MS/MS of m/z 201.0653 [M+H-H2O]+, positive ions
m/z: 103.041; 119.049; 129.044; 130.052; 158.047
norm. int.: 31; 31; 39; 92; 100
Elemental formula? C11H10N2O3
Deduced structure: Cn1nc(CC(=O)O)c2ccccc2c1=O
Instrument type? Orbitrap ID-X
Energy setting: 60% (normalized)
